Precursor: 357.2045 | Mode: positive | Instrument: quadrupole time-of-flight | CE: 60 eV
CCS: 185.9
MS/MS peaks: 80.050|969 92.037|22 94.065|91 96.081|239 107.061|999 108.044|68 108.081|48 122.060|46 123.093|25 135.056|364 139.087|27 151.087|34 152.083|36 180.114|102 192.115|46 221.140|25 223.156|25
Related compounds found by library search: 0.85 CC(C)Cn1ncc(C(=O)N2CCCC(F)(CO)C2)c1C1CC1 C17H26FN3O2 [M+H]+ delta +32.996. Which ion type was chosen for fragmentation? [M+H]+. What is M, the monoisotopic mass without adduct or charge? 356.1961. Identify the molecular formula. C18H24N6O2. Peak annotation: 180.114 C9H14N3O+, 135.056 C7H7N2O+, 107.061 C6H7N2+, 96.081 C6H10N+, 94.065 C6H8N+. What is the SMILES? Cc1noc(C23CCN(C)CC2CN(C(=O)c2c[nH]nc2C2CC2)C3)n1.
